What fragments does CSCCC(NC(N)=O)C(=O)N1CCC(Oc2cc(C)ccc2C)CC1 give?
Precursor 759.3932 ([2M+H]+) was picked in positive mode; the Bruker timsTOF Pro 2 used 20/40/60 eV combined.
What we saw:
84.081 | 0.05
104.049 | 0.03
206.154 | 1.00
337.195 | 0.30
380.199 | 0.64
CCS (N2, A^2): 272.7
